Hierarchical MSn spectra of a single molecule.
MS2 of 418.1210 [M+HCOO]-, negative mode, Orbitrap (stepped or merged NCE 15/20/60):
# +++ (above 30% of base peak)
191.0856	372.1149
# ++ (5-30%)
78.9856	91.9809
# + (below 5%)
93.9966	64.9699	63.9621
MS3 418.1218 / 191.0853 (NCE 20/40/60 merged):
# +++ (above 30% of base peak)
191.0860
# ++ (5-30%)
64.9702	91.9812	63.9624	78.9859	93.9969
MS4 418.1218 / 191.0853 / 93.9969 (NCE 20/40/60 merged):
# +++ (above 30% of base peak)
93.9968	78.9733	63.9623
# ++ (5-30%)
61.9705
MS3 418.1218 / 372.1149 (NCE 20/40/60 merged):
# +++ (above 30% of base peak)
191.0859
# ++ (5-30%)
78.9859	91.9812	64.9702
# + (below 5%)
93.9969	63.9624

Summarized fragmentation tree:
C17H25ClN3O5S-, minus C10H10ClNO3 gives C7H15N2O2S-, minus C6H11N gives CH4NO2S-
C17H25ClN3O5S-, minus CH2O2 gives C16H23ClN3O3S-
1. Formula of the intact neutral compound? C16H24ClN3O3S
2. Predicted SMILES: CS(=O)(=O)NCC1CCCCN1C(=O)NCCc1ccc(Cl)cc1
